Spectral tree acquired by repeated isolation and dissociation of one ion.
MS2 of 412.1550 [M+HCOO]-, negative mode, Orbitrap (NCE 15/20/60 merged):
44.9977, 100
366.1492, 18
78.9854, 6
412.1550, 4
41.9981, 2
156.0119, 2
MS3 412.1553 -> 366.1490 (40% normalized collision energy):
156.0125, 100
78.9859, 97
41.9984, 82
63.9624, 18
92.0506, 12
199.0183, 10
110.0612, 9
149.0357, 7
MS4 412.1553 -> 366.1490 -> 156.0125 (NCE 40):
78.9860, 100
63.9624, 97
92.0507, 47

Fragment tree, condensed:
C18H26N3O6S- -(CH2O2)-> C17H24N3O4S- -(C11H18N2O2)-> C6H6NO2S-
Question: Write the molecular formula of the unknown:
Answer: C17H25N3O4S
Question: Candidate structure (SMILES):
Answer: CC(C)CNC(=O)C1CCN(C(=O)c2ccc(S(C)(=O)=O)nc2)CC1
